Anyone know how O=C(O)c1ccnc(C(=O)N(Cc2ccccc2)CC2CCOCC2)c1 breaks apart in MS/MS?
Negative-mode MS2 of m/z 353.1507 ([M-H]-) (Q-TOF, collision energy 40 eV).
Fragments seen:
-----
- mz: 309.159, int: 10
- mz: 218.106, int: 75
- mz: 168.082, int: 100
- mz: 132.045, int: 6
- mz: 119.024, int: 30
- mz: 91.054, int: 6
- mz: 78.035, int: 12
- mz: 77.026, int: 13
-----
